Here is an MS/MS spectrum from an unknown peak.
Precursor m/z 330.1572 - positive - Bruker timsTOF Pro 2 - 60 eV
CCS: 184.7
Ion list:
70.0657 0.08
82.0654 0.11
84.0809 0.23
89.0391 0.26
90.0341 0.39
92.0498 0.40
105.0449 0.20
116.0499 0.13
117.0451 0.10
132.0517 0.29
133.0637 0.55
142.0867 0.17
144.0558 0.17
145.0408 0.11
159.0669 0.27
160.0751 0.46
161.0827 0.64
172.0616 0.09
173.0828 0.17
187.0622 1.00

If [M+H]+ is correct, the neutral compound is 330.1572 - 1.0073 = 329.1499 Da.
The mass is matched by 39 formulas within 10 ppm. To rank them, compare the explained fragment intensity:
C16H19N5O3 +3.4 ppm, 97%
C10H20N9O2P +6.6 ppm, 81%
C13H21ClFN7 -9.6 ppm, 80%
On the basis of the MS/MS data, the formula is C16H19N5O3 (+3.4 ppm; 10 rings and double bonds).
What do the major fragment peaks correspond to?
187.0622 C9H7N4O+, loss of C7H13NO2
173.0828 C9H9N4+, loss of C7H11NO3
161.0827 C8H9N4+, loss of C8H11NO3
160.0751 C10H10NO+, loss of C6H10N4O2
159.0669 C8H7N4+, loss of C8H13NO3
105.0449 C6H5N2+, loss of C10H15N3O3
92.0498 C6H6N+, loss of C10H14N4O3
90.0341 C6H4N+, loss of C10H16N4O3
84.0809 C5H10N+, loss of C11H10N4O3; tetrahydropyridinium (piperidine type)
Identified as COC(=O)N1CCCC(C(=O)Nc2cccc(-n3cnnc3)c2)C1 (molecular formula C16H19N5O3).
